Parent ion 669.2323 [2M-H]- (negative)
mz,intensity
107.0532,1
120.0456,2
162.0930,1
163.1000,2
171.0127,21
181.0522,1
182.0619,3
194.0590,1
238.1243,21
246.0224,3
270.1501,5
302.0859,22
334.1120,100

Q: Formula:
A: C17H21NO4S
Q: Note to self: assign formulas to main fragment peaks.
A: 334.1120 C17H20NO4S-; 302.0859 C16H16NO3S-; 246.0224 C12H8NO3S-; 171.0127 C7H7O3S-
Q: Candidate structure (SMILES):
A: COc1ccccc1S(=O)(=O)N(CC(C)C)c1cccc(O)c1
Q: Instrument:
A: Bruker timsTOF Pro 2
Q: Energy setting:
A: stepped 20/40/60 eV
Q: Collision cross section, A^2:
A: 244.4
